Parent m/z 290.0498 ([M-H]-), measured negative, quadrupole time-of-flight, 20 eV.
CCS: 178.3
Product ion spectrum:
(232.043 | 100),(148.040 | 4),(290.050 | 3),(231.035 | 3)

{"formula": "C14H13NO4S", "rdbe": "9", "groups": "carboxylic acid; amide; benzene ring; thiophene", "smiles": "O=C(Nc1ccc(OCC(=O)O)cc1C)c1cccs1"}
